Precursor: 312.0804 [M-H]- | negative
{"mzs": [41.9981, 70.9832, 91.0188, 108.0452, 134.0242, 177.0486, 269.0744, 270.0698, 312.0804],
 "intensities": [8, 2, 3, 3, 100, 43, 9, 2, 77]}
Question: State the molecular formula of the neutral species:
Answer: C16H15N3O2S
Question: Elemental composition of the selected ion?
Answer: C16H14N3O2S-
Question: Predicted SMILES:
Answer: Cc1cc(C)c2c(N)c(C(=O)Nc3cccc(O)c3)sc2n1
Question: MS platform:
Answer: Orbitrap ID-X
Question: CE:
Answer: NCE 20/30/60 merged
